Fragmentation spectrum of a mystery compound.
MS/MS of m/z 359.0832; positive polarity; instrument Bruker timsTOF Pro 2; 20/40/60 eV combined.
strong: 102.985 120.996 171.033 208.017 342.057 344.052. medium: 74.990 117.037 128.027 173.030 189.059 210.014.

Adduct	[M+H]+
Formula	C15H19ClN2O4S
Smiles	NC(=O)c1cc(NC(=O)CCS(=O)(=O)C2CCCC2)ccc1Cl
